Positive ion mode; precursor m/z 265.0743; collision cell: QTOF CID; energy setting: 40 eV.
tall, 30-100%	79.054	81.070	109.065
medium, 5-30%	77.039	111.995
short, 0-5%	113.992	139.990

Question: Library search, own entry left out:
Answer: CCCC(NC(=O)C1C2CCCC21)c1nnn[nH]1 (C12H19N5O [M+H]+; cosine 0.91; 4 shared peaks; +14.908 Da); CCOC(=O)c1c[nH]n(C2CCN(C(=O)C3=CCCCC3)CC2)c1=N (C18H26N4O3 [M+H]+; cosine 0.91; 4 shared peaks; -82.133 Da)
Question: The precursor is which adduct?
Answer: [M+H-CH3OH]+
Question: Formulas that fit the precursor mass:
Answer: C14H17ClN2O3 (+1.6 ppm), C7H13F5N4O3 (+8.3 ppm), C11H21ClN2O3S (-9.8 ppm); 41 CHNOPSFCl formulas within 10 ppm
Question: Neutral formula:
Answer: C14H17ClN2O3
Question: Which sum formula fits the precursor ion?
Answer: C13H14ClN2O2+
Question: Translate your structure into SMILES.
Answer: COC(=O)C1CCCCC1NC(=O)c1ccc(Cl)cn1
